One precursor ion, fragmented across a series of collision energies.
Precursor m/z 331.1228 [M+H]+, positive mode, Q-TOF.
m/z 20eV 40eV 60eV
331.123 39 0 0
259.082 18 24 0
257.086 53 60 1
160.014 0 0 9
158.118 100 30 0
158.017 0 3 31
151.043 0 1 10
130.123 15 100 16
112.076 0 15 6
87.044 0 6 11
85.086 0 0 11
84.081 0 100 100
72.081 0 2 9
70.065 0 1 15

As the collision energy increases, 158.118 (C8H16NO2+) gives way to 84.081 (C5H10N+) as the dominant ion.
FRAGMENTS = 257.086 C12H15ClFN2O+, 158.118 C8H16NO2+, 158.017 C7H6ClFN+, 130.123 C7H16NO+, 112.076 C6H10NO+, 87.044 C4H7O2+, 84.081 C5H10N+, 70.065 C4H8N+
FORMULA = C15H20ClFN2O3
SMILES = CCOC(=O)C(C)(C)N(C)CC(=O)Nc1ccc(F)cc1Cl
